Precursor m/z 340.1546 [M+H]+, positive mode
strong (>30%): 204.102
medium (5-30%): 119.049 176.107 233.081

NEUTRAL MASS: 339.1471
CANDIDATE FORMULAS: C11H23FN5O4P (+0.5 ppm), C20H21NO4 (+0.8 ppm), C15H24F3NO2S (-1.9 ppm), C15H22ClN5O2 (+3.3 ppm); 21 CHNOPSFCl formulas within 5 ppm
FORMULA: C20H21NO4
FRAGMENTS: 233.081 C13H13O4+, 204.102 C12H14NO2+, 176.107 C11H14NO+, 119.049 C8H7O+
RDBE: 11
GROUPS: ester, amide, ketone, benzene ring
SMILES: Cc1ccc(NC(=O)CCCC(=O)OCC(=O)c2ccccc2)cc1
INSTRUMENT: Orbitrap ID-X
COLLISION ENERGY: NCE 20
